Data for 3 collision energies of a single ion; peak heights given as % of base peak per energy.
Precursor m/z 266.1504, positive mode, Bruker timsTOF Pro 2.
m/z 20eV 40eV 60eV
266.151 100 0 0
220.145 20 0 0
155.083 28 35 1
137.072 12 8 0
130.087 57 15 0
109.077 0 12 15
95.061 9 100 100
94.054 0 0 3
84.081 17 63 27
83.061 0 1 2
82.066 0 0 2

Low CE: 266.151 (C13H20N3O3+) most intense. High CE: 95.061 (C5H7N2+) most intense.
- Adduct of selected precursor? [M+H]+
- List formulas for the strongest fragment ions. 220.145 C12H18N3O+; 137.072 C7H9N2O+; 130.087 C6H12NO2+; 109.077 C6H9N2+; 95.061 C5H7N2+; 84.081 C5H10N+
- Anyone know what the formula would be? C13H19N3O3
- Deduced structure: Cn1nccc1CCC(=O)N1CCCCC1C(=O)O
